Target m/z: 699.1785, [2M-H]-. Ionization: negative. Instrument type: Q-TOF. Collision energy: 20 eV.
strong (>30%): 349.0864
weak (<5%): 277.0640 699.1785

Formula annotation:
C16H18N2O5S
